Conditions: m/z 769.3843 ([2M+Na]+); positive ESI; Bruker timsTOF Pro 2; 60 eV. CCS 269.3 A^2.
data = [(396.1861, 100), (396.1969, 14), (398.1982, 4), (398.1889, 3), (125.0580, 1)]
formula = C18H26F3N3O2
